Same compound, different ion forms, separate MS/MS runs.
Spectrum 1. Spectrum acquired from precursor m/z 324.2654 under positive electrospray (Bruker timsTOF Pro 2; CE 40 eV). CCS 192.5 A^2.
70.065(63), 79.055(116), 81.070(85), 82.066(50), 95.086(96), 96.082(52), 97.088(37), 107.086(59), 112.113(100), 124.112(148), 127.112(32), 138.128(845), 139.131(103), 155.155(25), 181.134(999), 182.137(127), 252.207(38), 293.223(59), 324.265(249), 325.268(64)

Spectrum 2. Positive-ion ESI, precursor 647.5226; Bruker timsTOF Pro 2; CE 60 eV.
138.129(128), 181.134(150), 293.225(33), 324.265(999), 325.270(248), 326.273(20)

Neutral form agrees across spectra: 323.2581 from 324.2654 as [M+H]+, 323.2577 from 647.5226 as [2M+H]+.
{"formula": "C18H33N3O2", "fragments": "from the [2M+H]+ precursor, 324.265 C18H34N3O2+; 181.134 C10H17N2O+; 138.129 C9H16N+", "smiles": "COC1(C)CC(NC(=O)NC2CC3CCCC(C2)N3C)C1(C)C"}
